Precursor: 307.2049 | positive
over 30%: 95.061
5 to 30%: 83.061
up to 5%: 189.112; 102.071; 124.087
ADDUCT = [M+H]+
FORMULA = C15H23FN6
PRECURSOR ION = C15H24FN6+
FRAGMENTS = 95.061 C5H7N2+; 83.061 C4H7N2+
SMILES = Cn1cncc1CNCC1CC(F)CN1Cc1ccnn1C
INSTRUMENT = Bruker timsTOF Pro 2
COLLISION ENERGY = 40 eV
CCS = 168.1
